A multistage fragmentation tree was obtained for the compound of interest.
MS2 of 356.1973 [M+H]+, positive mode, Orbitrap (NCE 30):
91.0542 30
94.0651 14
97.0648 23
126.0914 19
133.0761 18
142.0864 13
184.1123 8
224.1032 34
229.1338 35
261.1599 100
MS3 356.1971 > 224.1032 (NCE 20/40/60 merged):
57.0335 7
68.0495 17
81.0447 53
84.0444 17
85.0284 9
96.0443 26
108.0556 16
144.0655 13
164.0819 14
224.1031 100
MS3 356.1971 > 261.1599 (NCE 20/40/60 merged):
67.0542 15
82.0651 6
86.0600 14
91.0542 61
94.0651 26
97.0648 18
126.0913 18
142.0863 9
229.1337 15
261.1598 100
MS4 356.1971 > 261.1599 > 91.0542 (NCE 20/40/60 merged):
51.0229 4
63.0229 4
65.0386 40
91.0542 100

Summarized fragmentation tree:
C20H26N3O3+ -(C5H5NO)-> C15H21N2O2+ -(C8H14N2O2)-> C7H7+
formula: C20H25N3O3
smiles: O(CC1CC(OC)CN1CC(=O)NCc1ccccc1)c1cccnc1
